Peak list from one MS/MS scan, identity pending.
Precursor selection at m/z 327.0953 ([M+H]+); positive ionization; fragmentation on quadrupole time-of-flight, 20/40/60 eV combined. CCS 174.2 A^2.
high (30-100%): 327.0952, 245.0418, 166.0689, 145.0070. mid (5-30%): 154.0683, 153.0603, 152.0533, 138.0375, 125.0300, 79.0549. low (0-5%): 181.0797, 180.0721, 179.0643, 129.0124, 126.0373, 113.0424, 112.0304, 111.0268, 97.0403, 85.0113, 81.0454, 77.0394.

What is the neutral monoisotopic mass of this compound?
326.0871
Annotated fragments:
245.0418 C9H13N2O2S2+; 166.0689 C9H12NS+; 145.0070 C4H5N2O2S+
Which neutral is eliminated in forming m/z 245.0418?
C4H6N2
So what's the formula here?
C13H18N4O2S2
How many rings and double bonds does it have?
7
Give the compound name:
1-methyl-N-[2-(4,5,6,7-tetrahydro-1,3-benzothiazol-2-yl)ethyl]-1H-pyrazole-4-sulfonamide
Please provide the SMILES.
Cn1cc(S(=O)(=O)NCCc2nc3c(s2)CCCC3)cn1
